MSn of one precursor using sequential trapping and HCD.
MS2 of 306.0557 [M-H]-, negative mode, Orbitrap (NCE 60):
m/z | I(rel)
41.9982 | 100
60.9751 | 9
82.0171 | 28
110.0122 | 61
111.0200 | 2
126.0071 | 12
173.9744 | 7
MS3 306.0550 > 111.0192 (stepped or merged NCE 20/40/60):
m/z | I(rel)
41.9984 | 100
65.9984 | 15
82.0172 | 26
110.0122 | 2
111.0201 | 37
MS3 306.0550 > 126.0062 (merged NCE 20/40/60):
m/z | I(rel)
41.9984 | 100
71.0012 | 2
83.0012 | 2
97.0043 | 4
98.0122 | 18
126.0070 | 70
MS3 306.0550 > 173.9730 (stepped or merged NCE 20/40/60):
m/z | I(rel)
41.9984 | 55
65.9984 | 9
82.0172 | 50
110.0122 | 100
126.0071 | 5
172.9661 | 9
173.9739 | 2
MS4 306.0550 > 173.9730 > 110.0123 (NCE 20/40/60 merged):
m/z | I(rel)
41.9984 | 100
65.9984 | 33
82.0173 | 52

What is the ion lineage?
C13H12N3O4S- -(C9H9NO2S)-> C4H3N2O2-
C13H12N3O4S- -(C9H10N)-> C4H2N2O4S- -(O2S)-> C4H2N2O2-
1. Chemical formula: C13H13N3O4S
2. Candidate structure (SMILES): O=c1[nH]cc(S(=O)(=O)N2CCc3ccccc3C2)c(=O)[nH]1
